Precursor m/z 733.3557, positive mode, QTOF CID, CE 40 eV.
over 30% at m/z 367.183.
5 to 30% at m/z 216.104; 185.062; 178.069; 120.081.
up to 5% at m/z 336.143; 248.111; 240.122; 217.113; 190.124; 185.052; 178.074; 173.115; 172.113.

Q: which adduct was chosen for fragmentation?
[2M+H]+
If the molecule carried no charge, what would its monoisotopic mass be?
366.1755
Precursor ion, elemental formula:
C38H49F4N4O6+
Major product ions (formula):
367.183 C19H25F2N2O3+; 216.104 C10H15FNO3+; 178.069 C7H10F2NO2+
Which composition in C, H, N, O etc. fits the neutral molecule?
C19H24F2N2O3
Total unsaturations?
8
Molecular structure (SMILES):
C1(c2ccccc2)C(C(=O)N2CCC(O)(C(F)F)CC2)CCC(=O)N1C
